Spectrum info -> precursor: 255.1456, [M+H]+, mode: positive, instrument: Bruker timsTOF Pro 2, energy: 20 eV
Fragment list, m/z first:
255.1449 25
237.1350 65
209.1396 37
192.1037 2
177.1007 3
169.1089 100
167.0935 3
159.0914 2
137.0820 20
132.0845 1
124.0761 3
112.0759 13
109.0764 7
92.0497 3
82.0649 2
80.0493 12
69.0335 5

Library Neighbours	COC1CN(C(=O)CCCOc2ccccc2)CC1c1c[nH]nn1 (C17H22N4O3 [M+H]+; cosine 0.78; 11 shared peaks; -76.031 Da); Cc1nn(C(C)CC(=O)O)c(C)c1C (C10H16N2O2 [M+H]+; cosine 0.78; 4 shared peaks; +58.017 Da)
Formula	C11H18N4O3
Fragments	237.1350 C11H17N4O2+; 209.1396 C10H17N4O+; 169.1089 C7H13N4O+
Groups	amide; alcohol; methoxy; pyrrolidine
Smiles	N1(C(=O)C(C)(C)O)CC(OC)C(c2c[nH]nn2)C1
